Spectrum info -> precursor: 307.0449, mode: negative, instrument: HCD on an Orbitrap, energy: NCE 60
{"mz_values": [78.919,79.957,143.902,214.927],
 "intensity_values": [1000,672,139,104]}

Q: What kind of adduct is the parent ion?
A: [M-H]-
Q: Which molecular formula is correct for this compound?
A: C14H17BrN2O
Q: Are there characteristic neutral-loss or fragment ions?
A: 78.919 = bromide
Q: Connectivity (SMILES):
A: O=C(NCCC1=CCCCC1)c1cncc(Br)c1
